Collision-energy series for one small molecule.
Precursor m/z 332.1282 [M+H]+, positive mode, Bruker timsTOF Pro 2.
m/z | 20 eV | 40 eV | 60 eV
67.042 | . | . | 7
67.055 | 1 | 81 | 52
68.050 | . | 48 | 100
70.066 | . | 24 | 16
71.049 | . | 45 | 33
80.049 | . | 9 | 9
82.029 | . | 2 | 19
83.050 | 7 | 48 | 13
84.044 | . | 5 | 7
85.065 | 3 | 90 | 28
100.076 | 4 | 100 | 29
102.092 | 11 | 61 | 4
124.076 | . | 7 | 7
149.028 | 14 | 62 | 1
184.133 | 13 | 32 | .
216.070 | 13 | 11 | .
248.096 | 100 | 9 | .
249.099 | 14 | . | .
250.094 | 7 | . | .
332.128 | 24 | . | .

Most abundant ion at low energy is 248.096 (C10H18NO4S+); at high energy it is 68.050 (C4H6N+).
Question: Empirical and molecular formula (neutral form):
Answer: C13H21N3O5S
Question: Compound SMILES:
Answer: COC1CC(c2nc(C)no2)N(S(=O)(=O)CC2CCCO2)C1
